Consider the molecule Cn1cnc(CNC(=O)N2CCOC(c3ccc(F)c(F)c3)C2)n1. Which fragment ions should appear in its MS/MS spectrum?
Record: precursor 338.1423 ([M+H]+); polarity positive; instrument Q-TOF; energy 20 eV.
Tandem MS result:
idx, mz, Intensity
1, 96.0560, 20
2, 139.0618, 100
3, 200.0884, 54
4, 226.0671, 3
5, 338.1430, 21
Ion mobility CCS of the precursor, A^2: 172.8
